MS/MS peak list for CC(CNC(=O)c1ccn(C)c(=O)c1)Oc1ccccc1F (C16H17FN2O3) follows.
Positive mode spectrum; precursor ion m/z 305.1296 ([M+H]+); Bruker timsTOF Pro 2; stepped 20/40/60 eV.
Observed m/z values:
305.1300 100 C16H18FN2O3+
136.0763 76 C8H10NO+
193.0976 62 C10H13N2O2+
137.0836 51
136.0398 45 C7H6NO2+
109.0526 43 C6H7NO+
80.0495 16 C5H6N+
108.0449 13 C6H6NO+
165.1030 6
150.0915 6 C9H12NO+
78.0340 3 C5H4N+
